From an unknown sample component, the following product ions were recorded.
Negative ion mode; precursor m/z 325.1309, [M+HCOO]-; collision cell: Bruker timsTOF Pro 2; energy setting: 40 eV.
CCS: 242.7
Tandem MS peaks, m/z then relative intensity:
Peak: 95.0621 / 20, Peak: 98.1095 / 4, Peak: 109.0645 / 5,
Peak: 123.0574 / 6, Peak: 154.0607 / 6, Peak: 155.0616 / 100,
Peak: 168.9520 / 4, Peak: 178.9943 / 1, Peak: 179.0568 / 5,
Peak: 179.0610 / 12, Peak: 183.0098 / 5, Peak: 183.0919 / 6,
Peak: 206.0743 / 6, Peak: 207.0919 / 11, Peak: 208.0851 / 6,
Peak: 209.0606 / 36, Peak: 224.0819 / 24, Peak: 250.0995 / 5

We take [M+HCOO]-, so the intact neutral weighs 325.1309 - 44.9982 = 280.1327 Da.
Of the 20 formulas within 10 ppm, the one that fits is C16H16N4O (+1.0 ppm, RDBE 11).
Proposed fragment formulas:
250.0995 C15H12N3O-, loss of C2H5NO2
224.0819 C13H10N3O-, loss of C4H7NO2
206.0743 C13H8N3-, loss of C4H9NO3
183.0919 C12H11N2-, loss of C5H6N2O3
179.0610 C12H7N2-, loss of C5H10N2O3
155.0616 C10H7N2-, loss of C7H10N2O3
123.0574 C6H7N2O-, loss of C11H10N2O2
95.0621 C5H7N2-, loss of C12H10N2O3
Confirmed: C#CCNC(=O)NC(C)c1ccc(-c2cncnc2)cc1 (C16H16N4O).
